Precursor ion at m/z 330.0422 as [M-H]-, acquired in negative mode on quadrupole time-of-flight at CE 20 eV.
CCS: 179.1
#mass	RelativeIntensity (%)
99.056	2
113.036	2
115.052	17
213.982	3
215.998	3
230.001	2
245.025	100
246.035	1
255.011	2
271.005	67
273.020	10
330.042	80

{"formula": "C13H15Cl2N3O3", "smiles": "CNC(=O)C(=O)NCC(=O)NC(C)c1ccc(Cl)c(Cl)c1"}
